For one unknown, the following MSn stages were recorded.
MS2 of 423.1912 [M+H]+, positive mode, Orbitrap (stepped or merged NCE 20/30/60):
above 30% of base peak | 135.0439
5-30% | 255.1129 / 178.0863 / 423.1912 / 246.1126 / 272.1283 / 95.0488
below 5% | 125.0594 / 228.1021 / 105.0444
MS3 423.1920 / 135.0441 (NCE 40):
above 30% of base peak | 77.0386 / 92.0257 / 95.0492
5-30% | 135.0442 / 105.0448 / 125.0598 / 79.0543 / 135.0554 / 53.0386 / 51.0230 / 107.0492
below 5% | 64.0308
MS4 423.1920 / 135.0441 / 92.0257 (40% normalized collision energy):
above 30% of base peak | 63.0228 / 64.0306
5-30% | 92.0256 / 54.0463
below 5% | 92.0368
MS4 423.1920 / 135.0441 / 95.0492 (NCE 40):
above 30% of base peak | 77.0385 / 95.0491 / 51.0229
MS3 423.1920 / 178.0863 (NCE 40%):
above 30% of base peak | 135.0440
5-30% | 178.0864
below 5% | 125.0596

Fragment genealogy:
C24H27N2O5+, minus C16H20N2O3 gives C8H7O2+, minus C2H3O gives C6H4O+
C24H27N2O5+, minus C16H20N2O3 gives C8H7O2+, minus C2O gives C6H7O+
C24H27N2O5+, minus C14H15NO3 gives C10H12NO2+
- So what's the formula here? C24H26N2O5
- Structure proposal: COc1ccc(C(=O)N2CCn3cccc3C2c2cc(OC)c(OC)c(OC)c2)cc1
